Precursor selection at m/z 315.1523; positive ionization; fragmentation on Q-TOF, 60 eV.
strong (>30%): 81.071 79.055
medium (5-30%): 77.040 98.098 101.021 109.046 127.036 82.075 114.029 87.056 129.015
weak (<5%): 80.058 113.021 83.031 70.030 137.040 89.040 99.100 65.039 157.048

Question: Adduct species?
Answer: [M+H]+
Question: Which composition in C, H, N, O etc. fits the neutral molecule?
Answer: C15H20F2N2O3
Question: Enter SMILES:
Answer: O=C(NCCOc1ccc(F)cc1F)NCC1CCCC1O
